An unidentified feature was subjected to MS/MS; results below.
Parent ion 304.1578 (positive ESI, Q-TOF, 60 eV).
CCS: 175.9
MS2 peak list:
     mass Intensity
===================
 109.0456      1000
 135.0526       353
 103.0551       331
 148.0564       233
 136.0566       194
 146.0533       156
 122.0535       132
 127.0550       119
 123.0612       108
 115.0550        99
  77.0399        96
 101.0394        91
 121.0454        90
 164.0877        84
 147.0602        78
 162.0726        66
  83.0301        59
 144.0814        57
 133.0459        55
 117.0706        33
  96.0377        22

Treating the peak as [M+H]+ leaves a neutral of 304.1578 - 1.0073 = 303.1505 Da.
20 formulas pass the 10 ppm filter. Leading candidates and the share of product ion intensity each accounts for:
C12H19F2N5O2 -0.5 ppm, 69%
C13H23FN3O2P -2.2 ppm, 67%
C15H18FN5O +3.2 ppm, 88%
C14H22FNO5 +7.7 ppm, 51%
C12H22FN5OS -7.9 ppm, 75%
With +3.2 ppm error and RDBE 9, C15H18FN5O fits the fragments better than the alternatives.
Key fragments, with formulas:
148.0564 C9H7FN+, loss of C6H12N4O
146.0533 C10H7F+, loss of C5H12N5O
136.0566 C8H7FN+, loss of C7H12N4O
122.0535 C8H7F+, loss of C7H12N5O
109.0456 C7H6F+, loss of C8H13N5O; fluorobenzyl
Substructures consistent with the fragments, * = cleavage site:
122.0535 *CC(*)c1ccc(F)cc1
109.0456 *C(*)c1ccc(F)cc1
This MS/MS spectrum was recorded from Fc1ccc(C2CN(Cc3nnnn3C3CC3)CCO2)cc1, which has the formula C15H18FN5O.
